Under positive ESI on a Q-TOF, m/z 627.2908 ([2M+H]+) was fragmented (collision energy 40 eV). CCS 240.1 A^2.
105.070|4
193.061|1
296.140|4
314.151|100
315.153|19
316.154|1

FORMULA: C17H19N3O3
FRAGMENTS: 314.151 C17H20N3O3+; 296.140 C17H18N3O2+; 105.070 C8H9+
SMILES: O=C(NCC1CC(=O)N(CCc2ccccc2)C1)c1ccon1
